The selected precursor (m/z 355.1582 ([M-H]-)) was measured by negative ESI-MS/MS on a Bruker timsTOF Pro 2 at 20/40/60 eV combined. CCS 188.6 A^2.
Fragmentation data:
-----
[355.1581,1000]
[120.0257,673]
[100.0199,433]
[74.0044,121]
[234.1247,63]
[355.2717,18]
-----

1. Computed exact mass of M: 356.1649
2. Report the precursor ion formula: C19H20FN4O2-
3. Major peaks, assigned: 234.1247 C12H16N3O2-; 120.0257 C7H3FN-
4. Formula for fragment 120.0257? C7H3FN-
5. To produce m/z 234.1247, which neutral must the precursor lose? C7H4FN
6. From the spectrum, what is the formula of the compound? C19H21FN4O2
7. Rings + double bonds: 11
8. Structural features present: amide, nitrile, benzene ring, pyrazole, aryl fluoride
9. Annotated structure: CCn1cc(C2OCCCC2CNC(=O)c2ccc(F)c(C#N)c2)cn1
10. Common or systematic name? 3-cyano-N-{[(2R,3S)-2-(1-ethyl-1H-pyrazol-4-yl)oxan-3-yl]methyl}-4-fluorobenzamide
